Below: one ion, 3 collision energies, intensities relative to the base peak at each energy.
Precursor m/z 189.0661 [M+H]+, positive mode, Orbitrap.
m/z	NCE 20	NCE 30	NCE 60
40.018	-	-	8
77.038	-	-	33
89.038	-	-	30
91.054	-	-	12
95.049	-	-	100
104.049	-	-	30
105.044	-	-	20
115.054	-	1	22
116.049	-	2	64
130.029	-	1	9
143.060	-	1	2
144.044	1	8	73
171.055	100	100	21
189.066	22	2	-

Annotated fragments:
171.055 C10H7N2O+; 77.038 C6H5+
Identify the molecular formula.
C10H8N2O2
Substance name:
3-phenyl-1H-pyrazole-4-carboxylic acid
Compound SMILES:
O=C(O)c1cn[nH]c1-c1ccccc1
